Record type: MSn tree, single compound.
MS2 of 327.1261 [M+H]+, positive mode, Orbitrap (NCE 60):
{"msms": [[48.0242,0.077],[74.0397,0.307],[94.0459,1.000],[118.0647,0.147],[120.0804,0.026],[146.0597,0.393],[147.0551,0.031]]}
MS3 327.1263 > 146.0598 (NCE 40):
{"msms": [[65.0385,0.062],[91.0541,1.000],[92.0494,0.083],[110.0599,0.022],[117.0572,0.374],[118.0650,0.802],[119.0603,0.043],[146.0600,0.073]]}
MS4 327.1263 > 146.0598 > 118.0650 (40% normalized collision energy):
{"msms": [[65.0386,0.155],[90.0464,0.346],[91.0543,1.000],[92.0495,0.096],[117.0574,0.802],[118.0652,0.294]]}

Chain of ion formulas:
C14H17F2N4O3+ -(C5H9F2N3O2)-> C9H8NO+ -(CO)-> C8H8N+
{"formula": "C14H16F2N4O3", "smiles": "NC(CC(F)F)C(=O)Nc1ccc(C2CC(=O)NC(=O)N2)cc1"}
